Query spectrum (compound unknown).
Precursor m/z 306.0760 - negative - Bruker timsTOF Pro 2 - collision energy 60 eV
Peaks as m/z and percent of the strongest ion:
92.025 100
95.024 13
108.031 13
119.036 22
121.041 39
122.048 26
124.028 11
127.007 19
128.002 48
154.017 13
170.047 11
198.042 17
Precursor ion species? [M-H]-
Top-ranked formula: C13H14ClN5O2
Key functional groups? methoxy, aniline nitrogen, pyrrolidine, pyrimidine, aryl chloride
Proposed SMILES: COc1cnc(C2CCCN2c2ncncc2Cl)[nH]c1=O
